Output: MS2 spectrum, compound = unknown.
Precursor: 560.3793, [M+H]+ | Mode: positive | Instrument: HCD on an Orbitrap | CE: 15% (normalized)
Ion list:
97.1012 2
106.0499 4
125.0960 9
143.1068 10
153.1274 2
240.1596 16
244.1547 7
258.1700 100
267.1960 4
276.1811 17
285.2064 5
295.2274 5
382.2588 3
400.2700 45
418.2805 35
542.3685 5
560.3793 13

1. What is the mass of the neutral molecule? 559.3720
2. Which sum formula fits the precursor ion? C29H54NO9+
3. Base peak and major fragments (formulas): 418.2805 C21H40NO7+, 400.2700 C21H38NO6+, 276.1811 C13H26NO5+, 258.1700 C13H24NO4+, 244.1547 C12H22NO4+, 240.1596 C13H22NO3+, 143.1068 C8H15O2+, 125.0960 C8H13O+
4. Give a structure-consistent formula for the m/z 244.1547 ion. C12H22NO4+
5. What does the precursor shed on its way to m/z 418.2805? C8H14O2
6. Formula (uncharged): C29H53NO9
7. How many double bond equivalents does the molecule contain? 4
8. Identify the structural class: Organic acids and derivatives > Carboxylic acids and derivatives > Amino acids, peptides, and analogues
9. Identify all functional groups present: carboxylic acid, ester, amide, alcohol
10. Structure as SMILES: CC(C)CCCCC(CC(=O)NC(CO)C(=O)O)OC(=O)CC(CCC(C)C)OC(=O)CC(O)CCC(C)C
